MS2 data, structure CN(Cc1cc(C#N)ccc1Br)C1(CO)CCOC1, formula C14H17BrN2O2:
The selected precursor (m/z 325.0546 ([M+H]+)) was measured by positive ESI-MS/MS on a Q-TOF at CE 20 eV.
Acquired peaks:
71.0497/6%(C4H7O+)  83.0495/3%(C5H7O+)  101.0601/15%(C5H9O2+)  193.9604/18%(C8H5BrN+)  225.0025/96%(C9H10BrN2+)  237.0030/18%(C10H10BrN2+)  307.0449/3%(C14H16BrN2O+)  325.0552/100%(C14H18BrN2O2+)
CCS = 166.9
